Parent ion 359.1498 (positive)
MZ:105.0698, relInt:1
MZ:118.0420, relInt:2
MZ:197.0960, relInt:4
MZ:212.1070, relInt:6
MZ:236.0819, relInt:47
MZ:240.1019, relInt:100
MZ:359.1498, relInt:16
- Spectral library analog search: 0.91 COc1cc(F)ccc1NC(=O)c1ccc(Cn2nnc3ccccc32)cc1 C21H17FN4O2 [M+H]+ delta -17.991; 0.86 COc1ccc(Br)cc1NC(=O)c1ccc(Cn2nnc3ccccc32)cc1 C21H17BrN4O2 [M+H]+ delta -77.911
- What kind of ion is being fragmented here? [M+H]+
- Possible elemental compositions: C18H22ClF3N2 (+0.5 ppm), C21H18N4O2 (-1.3 ppm), C15H23ClF4N2O (-2.7 ppm), C10H20F2N6O6 (+3.6 ppm); 41 CHNOPSFCl formulas within 5 ppm
- Top-ranked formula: C21H18N4O2
- Propose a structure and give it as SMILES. COc1ccccc1NC(=O)c1ccc(Cn2nnc3ccccc32)cc1
- Instrument: Orbitrap ID-X
- Which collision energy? 20% (normalized)
